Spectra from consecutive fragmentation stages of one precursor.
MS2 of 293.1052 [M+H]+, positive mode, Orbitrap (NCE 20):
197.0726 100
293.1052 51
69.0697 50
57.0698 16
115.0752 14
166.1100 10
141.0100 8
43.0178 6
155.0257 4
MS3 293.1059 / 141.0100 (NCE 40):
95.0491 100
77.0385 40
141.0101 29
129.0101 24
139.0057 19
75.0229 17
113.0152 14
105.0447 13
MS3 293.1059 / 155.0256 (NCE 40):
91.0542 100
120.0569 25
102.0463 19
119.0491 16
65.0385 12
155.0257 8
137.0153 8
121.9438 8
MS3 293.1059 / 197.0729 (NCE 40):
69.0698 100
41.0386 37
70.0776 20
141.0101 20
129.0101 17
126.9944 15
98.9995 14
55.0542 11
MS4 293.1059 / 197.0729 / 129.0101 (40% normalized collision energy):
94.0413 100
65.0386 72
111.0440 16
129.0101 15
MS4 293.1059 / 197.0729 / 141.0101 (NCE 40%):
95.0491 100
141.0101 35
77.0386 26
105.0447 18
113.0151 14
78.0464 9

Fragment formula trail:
C15H18ClN2O2+, minus C8H12N2O gives C7H6ClO+
C15H18ClN2O2+, minus C4H4N2O gives C11H14ClO+, minus C5H8 gives C6H6ClO+
C15H18ClN2O2+, minus C4H4N2O gives C11H14ClO+, minus C4H8 gives C7H6ClO+
FORMULA: C15H17ClN2O2
CLASS: Benzenoids > Phenol ethers
SMILES: CC(C)(C)C(=O)C(Oc1ccc(Cl)cc1)n1ccnc1
NAME: Climbazole
